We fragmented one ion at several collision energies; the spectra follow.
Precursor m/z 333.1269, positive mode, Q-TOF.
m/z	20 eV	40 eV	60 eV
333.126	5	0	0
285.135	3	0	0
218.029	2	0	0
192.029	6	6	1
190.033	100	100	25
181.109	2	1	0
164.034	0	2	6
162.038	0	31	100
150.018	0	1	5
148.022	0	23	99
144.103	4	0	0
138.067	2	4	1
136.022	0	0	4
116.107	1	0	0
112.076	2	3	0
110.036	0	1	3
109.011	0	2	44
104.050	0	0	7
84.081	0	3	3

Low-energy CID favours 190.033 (C10H8NOS+), whereas high-energy CID favours 162.038 (C9H8NS+).
{"adduct": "[M+H]+", "fragments": "190.033 C10H8NOS+, 162.038 C9H8NS+, 148.022 C8H6NS+, 109.011 C6H5S+", "formula": "C17H20N2O3S", "smiles": "COC1CCN(C(=O)C23CCC(=O)N2c2ccccc2S3)CC1", "name": "6-(4-methoxypiperidine-1-carbonyl)-7-thia-2-azatricyclo[6.4.0.0,2,6]dodeca-1(12),8,10-trien-3-one"}
